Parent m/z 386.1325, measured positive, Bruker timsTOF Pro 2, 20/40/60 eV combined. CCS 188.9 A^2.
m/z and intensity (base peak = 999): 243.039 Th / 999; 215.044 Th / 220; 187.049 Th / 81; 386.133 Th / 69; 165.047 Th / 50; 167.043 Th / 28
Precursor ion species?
[M+H]+
Q: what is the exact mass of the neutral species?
385.1249
Assigned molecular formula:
C17H18F3N3O4
Contained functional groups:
amide, alcohol, benzene ring, morpholine, imidazole, trifluoromethyl
Connectivity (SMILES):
O=C(c1ccc2c(c1)[nH]c(=O)n2CC(F)(F)F)N1CCOC(C2(O)CC2)C1
